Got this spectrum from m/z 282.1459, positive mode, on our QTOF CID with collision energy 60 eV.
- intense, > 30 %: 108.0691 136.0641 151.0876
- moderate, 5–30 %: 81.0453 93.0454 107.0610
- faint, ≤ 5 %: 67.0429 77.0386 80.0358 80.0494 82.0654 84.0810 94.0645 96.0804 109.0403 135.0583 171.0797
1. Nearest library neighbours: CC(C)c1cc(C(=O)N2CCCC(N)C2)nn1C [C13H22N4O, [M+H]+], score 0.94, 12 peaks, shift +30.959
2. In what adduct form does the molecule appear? [M+H]+
3. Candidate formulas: C10H20FN3O5 (-0.3 ppm), C16H18F3N (-1.8 ppm), C12H24ClNO4 (-2.7 ppm), C13H19N3O4 (+3.8 ppm), C8H17F2N7O2 (-9.1 ppm); 16 CHNOPSFCl formulas within 10 ppm
4. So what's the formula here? C13H19N3O4
5. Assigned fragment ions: 151.0876 C8H11N2O+; 136.0641 C7H8N2O+; 109.0403 C5H5N2O+; 108.0691 C6H8N2+; 107.0610 C6H7N2+; 93.0454 C5H5N2+; 81.0453 C4H5N2+
6. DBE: 6
7. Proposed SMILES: CC(C)c1cc(C(=O)N2CCOC(C(=O)O)C2)nn1C
8. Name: 4-[1-methyl-5-(propan-2-yl)-1H-pyrazole-3-carbonyl]morpholine-2-carboxylic acid
